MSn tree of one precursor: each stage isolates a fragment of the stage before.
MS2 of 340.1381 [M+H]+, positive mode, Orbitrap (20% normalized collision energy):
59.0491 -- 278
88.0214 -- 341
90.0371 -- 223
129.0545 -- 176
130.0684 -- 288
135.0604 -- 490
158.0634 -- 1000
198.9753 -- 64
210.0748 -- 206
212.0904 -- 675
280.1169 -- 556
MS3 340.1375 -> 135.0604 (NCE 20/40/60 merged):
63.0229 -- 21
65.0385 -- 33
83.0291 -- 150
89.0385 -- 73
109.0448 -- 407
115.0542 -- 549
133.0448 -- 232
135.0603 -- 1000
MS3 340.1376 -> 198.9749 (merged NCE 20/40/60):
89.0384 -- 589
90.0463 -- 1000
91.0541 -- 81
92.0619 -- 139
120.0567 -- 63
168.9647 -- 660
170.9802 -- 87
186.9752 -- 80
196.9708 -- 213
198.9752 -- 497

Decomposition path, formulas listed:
C17H23FNO3S+ -(C8H15NO3S)-> C9H8F+
Suggest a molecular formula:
C17H22FNO3S
Give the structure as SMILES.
CC(=O)OC(C)(C)C(=O)N1CCSC(c2ccccc2F)CC1
